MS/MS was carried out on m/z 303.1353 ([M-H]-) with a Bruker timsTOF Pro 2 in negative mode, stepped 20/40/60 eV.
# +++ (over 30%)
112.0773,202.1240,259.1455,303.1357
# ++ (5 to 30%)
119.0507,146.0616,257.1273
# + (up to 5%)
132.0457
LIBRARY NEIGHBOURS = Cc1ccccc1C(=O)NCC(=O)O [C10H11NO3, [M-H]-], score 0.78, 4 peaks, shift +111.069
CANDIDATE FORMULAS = C16H26ClFS (-0.7 ppm), C16H20N2O4 (+0.9 ppm), C16H23ClF2O (+6.7 ppm); 29 CHNOPSFCl formulas within 10 ppm
FORMULA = C16H20N2O4
PRECURSOR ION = C16H19N2O4-
FRAGMENTS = 259.1455 C15H19N2O2-, 202.1240 C13H16NO-, 146.0616 C9H8NO-, 132.0457 C8H6NO-, 119.0507 C8H7O-, 112.0773 C6H10NO-
SMILES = O=C(O)CNC(=O)c1ccc(CNC(=O)C2CCCC2)cc1
